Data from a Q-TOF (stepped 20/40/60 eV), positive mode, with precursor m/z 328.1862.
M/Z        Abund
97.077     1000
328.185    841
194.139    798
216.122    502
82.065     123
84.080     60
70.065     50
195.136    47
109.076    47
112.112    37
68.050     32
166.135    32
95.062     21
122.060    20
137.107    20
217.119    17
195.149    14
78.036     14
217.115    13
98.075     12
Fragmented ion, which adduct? [M+Na]+. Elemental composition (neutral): C14H23N7O. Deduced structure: CCCn1nnnc1CN1CCCC1c1noc(C(C)C)n1.
